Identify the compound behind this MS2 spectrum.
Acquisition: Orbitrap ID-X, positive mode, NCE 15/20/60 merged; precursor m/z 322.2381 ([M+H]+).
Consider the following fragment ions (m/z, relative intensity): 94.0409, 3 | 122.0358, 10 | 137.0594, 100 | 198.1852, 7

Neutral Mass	321.2304
Formula	C19H31NO3
Class	Phenols
Name	homodihydrocapsaicin
Smiles	COc1cc(CNC(=O)CCCCCCCC(C)C)ccc1O
